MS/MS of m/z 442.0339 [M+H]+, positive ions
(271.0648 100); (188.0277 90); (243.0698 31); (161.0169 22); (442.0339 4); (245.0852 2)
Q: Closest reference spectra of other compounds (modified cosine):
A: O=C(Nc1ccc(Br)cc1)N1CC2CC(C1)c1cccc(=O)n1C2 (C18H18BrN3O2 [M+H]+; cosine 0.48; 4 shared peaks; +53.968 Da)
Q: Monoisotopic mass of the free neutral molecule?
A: 441.0259
Q: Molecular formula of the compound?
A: C19H16BrN5OS
Q: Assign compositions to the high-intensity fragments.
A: 271.0648 C13H11N4OS+, 243.0698 C12H11N4S+
Q: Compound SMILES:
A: CCc1nnc2c(SCC(=O)Nc3ccccc3Br)nc3ccccc3n12
Q: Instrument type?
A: Orbitrap ID-X
Q: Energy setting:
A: stepped or merged NCE 20/30/60
